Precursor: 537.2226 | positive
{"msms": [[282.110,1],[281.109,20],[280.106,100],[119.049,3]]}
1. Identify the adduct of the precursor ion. [2M+Na]+
2. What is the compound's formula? C14H15N3O2
3. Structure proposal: Cc1ccccc1C(=O)NC1(c2ncon2)CCC1
4. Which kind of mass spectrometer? Bruker timsTOF Pro 2
5. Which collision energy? stepped 20/40/60 eV
6. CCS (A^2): 228.1
